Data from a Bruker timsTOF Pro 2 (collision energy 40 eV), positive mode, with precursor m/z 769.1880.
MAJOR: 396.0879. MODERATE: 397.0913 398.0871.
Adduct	[2M+Na]+
Formula	C19H19NO5S
Precursor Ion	C38H38N2NaO10S2+
